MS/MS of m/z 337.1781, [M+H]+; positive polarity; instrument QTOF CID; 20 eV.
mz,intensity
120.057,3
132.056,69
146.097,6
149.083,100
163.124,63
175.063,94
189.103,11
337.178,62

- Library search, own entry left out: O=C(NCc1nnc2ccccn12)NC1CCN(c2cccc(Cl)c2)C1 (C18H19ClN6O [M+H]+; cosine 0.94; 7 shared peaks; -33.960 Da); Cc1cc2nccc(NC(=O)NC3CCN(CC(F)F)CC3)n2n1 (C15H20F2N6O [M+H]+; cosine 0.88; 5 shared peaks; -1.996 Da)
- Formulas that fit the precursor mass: C18H20N6O (+2.9 ppm), C14H25FN2O6 (+3.4 ppm), C20H26F2S (-4.5 ppm), C17H24N2O5 (+6.8 ppm), C9H23F3N6O4 (-7.3 ppm); 39 CHNOPSFCl formulas within 10 ppm
- What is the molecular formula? C18H20N6O
- Assigned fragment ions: 189.103 C11H13N2O+, 175.063 C8H7N4O+, 163.124 C10H15N2+, 149.083 C7H9N4+, 146.097 C10H12N+, 132.056 C7H6N3+
- Notes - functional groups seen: aniline nitrogen, urea, benzene ring, pyridine, pyrrolidine
- Proposed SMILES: O=C(NCc1nnc2ccccn12)NC1CCN(c2ccccc2)C1
- Chemical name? 1-(1-phenylpyrrolidin-3-yl)-3-({[1,2,4]triazolo[4,3-a]pyridin-3-yl}methyl)urea
